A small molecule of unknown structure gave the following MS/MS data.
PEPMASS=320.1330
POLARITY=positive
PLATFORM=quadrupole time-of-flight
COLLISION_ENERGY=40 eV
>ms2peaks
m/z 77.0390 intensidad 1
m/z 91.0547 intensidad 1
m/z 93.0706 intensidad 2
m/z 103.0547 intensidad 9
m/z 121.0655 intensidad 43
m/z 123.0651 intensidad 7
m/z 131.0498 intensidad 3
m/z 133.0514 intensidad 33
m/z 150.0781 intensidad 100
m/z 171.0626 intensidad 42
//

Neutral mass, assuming [M+H]+: 320.1330 - 1.0073 = 319.1257 Da.
Mass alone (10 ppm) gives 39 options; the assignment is C15H15F2N5O, error +3.9 ppm, RDBE 10.
How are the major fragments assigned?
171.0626 C9H9F2O+, loss of C6H7N5
131.0498 C9H7O+, loss of C6H9F2N5
121.0655 C8H9O+, loss of C7H7F2N5
103.0547 C8H7+, loss of C7H9F2N5O
Substructures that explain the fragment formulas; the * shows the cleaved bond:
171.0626 *C(C)c1ccc(OC(F)F)cc1
121.0655 *Oc1ccc(C(*)C)cc1
103.0547 *c1ccc(C(*)C)cc1
So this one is N-{1-[4-(difluoromethoxy)phenyl]ethyl}-2-methyl-2H-pyrazolo[3,4-d]pyrimidin-4-amine, C15H15F2N5O, with SMILES CC(Nc1ncnc2nn(C)cc12)c1ccc(OC(F)F)cc1.
